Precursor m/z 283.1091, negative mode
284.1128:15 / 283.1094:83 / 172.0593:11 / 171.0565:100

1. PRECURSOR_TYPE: [M-H]-
2. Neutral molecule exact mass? 284.1161
3. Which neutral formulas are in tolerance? C16H16N2O3 (+1.0 ppm), C10H22Cl2N4O (-2.4 ppm), C8H21ClN6OS (-7.9 ppm); 32 CHNOPSFCl formulas within 10 ppm
4. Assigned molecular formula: C16H16N2O3
5. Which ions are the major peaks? 171.0565 C10H7N2O-
6. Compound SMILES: c1(C(=O)NC(CC(=O)O)C2CC2)ccc2ncccc2c1
7. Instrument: Bruker timsTOF Pro 2
8. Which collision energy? 20 eV
9. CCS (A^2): 172.4
